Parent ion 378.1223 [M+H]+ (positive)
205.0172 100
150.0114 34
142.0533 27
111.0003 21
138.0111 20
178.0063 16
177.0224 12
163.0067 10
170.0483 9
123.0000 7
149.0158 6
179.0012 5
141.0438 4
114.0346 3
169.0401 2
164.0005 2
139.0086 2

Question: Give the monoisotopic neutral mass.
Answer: 377.1142
Question: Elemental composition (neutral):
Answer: C18H20ClN3O4
Question: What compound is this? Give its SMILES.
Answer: O=C(O)CCN(C(=O)c1cnn(-c2ccc(Cl)cc2)c1)C1CCOCC1
Question: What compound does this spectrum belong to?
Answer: 3-{1-[1-(4-chlorophenyl)-1H-pyrazol-4-yl]-N-(oxan-4-yl)formamido}propanoic acid
Question: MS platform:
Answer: Bruker timsTOF Pro 2
Question: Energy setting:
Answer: 60 eV
Question: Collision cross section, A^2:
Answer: 190.9
